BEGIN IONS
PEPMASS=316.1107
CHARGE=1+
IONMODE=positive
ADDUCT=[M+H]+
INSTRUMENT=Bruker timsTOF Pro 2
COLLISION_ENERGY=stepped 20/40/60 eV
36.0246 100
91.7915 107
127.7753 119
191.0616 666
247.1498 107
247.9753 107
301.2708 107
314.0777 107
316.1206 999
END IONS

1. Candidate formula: C16H17N3O2S
2. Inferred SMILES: CCCc1nnc(NC(=O)Cc2coc3ccc(C)cc23)s1
